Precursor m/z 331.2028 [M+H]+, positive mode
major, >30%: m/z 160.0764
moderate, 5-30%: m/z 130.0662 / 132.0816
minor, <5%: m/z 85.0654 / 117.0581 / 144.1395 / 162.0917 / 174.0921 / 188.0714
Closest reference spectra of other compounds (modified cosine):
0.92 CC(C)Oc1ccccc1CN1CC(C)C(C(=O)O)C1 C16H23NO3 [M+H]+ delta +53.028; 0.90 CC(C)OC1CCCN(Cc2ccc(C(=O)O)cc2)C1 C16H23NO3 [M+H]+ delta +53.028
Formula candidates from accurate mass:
C19H26N2O3 (+3.6 ppm), C13H27N6O2P (+6.7 ppm), C14H24F2N6O (-7.4 ppm), C16H28ClFN4 (-9.5 ppm); 26 CHNOPSFCl formulas within 10 ppm
Proposed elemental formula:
C19H26N2O3
Main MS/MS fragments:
160.0764 C10H10NO+, 144.1395 C8H18NO+, 132.0816 C9H10N+, 130.0662 C9H8N+
Please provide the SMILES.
COc1cccc2[nH]cc(CC(=O)N(C(C)C)C3CCOCC3)c12
Instrument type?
Bruker timsTOF Pro 2
Which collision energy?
40 eV
Collision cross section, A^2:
180.0
